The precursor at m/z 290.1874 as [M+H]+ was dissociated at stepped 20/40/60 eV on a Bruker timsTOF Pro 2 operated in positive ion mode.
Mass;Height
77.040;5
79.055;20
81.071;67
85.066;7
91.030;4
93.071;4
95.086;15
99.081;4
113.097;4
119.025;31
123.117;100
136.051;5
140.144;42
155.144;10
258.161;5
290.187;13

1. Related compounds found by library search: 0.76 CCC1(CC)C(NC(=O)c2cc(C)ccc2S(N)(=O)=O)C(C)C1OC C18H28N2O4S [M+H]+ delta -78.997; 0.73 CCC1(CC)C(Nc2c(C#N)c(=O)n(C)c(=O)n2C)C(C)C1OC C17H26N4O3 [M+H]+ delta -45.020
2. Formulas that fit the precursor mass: C9H23N9S (+1.4 ppm), C16H23N3O2 (+3.8 ppm), C11H24ClN7 (+6.8 ppm); 11 CHNOPSFCl formulas within 10 ppm
3. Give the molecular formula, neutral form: C16H23N3O2
4. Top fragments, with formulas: 155.144 C10H19O+, 140.144 C9H18N+, 123.117 C9H15+, 119.025 C6H3N2O+, 95.086 C7H11+, 85.066 C5H9O+, 81.071 C6H9+, 79.055 C6H7+
5. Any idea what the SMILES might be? CCC1(CC)C(NC(=O)c2c[nH]c(C#N)c2)C(C)C1OC
